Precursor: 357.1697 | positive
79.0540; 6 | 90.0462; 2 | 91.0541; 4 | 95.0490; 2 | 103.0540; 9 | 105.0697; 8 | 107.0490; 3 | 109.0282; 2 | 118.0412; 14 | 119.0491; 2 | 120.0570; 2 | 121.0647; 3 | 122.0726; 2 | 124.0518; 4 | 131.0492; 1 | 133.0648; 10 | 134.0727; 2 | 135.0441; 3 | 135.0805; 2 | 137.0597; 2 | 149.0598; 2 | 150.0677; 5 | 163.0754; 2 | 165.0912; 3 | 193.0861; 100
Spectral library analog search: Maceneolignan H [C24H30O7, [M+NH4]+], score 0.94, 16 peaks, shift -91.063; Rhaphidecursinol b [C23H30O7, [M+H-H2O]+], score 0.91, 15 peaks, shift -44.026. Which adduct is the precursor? [M+H-H2O]+. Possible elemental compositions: C21H26O6 (+0.1 ppm), C13H30N2O8S (+1.9 ppm), C16H29F3O4S (-2.3 ppm), C15H27F4N2O2P (-4.4 ppm); 41 CHNOPSFCl formulas within 5 ppm. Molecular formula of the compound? C21H26O6. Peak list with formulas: 193.0861 C11H13O3+, 150.0677 C9H10O2+, 133.0648 C9H9O+, 118.0412 C8H6O+, 105.0697 C8H9+, 103.0540 C8H7+, 91.0541 C7H7+, 79.0540 C6H7+. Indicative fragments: 107.0490 = hydroxybenzyl, 91.0541 = benzyl/tropylium. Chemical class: Lignans, neolignans and related compounds. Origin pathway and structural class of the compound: Shikimates and Phenylpropanoids; Lignans; Neolignans. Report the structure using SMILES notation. C=CCc1cc(OC)c(OC(C)C(O)c2ccc(O)c(OC)c2)c(OC)c1. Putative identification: Myrislignan. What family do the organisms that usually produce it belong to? Myristicaceae. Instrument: Orbitrap ID-X. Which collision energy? stepped or merged NCE 15/20/60.
